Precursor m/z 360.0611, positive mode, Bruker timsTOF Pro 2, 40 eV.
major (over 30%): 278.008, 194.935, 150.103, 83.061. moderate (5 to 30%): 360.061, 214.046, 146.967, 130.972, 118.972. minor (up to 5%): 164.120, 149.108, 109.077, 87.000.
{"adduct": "[M+H]+", "neutral_mass": "359.0529", "formula": "C14H18ClN3O2S2", "smiles": "Cc1cc(S(=O)(=O)N2CCCCC2c2ccnn2C)sc1Cl"}
